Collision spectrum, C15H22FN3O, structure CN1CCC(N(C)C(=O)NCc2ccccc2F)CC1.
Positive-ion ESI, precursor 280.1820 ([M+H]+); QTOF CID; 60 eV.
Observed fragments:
BIG PEAKS [30-100%]: 98.097 [C6H12N+]; 109.046 [C7H6F+]
MID-SIZE PEAKS [5-30%]: 70.066 [C4H8N+]; 96.081 [C6H10N+]; 83.073 [C5H9N+]; 83.030
SMALL PEAKS [0-5%]: 82.066 [C5H8N+]
CCS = 165.3
